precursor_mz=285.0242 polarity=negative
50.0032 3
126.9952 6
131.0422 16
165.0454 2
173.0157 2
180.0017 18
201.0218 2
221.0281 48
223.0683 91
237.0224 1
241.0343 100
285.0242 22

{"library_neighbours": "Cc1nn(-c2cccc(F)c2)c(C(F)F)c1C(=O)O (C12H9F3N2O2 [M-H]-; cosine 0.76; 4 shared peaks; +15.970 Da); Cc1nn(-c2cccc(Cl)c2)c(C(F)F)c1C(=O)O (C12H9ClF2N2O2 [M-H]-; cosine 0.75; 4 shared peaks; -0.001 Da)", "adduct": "[M-H]-", "neutral_mass": "286.0321", "candidate_formulas": "C12H9ClF2N2O2 (-2.0 ppm), C8H10N6O2S2 (+2.8 ppm), C7H15ClN4O2S2 (-3.6 ppm); 24 CHNOPSFCl formulas within 5 ppm", "formula": "C12H9ClF2N2O2", "smiles": "Cc1nn(-c2ccccc2Cl)c(C(F)F)c1C(=O)O", "instrument": "Orbitrap ID-X", "collision_energy": "NCE 20%"}
